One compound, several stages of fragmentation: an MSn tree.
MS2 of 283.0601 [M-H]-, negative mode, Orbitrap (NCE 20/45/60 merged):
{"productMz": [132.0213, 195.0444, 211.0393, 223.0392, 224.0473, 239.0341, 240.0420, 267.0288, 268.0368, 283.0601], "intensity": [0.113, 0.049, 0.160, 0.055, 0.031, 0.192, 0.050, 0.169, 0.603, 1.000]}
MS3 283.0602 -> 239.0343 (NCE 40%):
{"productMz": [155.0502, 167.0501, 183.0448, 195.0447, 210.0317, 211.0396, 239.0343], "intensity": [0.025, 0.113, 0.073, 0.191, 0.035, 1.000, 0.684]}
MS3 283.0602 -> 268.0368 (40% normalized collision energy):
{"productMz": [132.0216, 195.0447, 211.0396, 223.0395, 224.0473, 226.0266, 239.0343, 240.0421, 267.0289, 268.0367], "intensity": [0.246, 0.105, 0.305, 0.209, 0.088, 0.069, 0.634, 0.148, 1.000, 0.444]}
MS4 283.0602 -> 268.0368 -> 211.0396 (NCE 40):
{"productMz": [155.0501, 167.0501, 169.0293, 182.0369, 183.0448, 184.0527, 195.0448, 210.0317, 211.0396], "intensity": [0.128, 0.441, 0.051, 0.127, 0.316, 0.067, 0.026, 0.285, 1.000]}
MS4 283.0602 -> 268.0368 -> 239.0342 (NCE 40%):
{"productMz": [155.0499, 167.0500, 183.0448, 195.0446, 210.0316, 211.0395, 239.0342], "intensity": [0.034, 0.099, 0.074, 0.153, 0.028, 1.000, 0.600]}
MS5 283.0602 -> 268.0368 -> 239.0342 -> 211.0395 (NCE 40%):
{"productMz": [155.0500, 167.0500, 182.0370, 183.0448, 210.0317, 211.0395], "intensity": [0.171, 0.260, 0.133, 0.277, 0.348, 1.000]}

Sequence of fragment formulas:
C16H11O5- -(C2H4O)-> C14H7O4-
C16H11O5- -(CH3)-> C15H8O5- -(CHO)-> C14H7O4- -(CO)-> C13H7O3-
- what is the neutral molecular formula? C16H12O5
- Ontology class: O-methylated isoflavonoids
- NPClassifier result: Shikimates and Phenylpropanoids; Isoflavonoids; Isoflavones
- SMILES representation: COc1ccc(-c2coc3cc(O)cc(O)c3c2=O)cc1
- Name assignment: biochanin A
- Known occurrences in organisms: Trifolium pratense, Trifolium repens, Cicer arietinum, among others
